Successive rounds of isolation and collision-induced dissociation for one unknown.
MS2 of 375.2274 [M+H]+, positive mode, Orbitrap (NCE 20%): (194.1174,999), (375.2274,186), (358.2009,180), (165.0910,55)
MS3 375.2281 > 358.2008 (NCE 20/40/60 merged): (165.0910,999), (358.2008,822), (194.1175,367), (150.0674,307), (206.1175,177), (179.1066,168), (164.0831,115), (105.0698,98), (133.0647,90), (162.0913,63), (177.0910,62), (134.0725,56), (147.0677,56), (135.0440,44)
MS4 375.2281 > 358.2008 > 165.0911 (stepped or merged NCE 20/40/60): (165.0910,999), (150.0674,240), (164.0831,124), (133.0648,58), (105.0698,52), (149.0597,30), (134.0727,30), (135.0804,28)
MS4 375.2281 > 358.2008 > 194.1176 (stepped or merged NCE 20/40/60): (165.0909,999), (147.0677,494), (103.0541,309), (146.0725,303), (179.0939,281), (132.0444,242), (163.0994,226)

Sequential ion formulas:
C21H31N2O4+ -(H3N)-> C21H28NO4+ -(C11H15NO2)-> C10H13O2+
C21H31N2O4+ -(H3N)-> C21H28NO4+ -(C10H12O2)-> C11H16NO2+
Formula	C21H30N2O4
Smiles	COc1cc(CCN)c(Cc2cc(OC)c(OC)cc2CCN)cc1OC
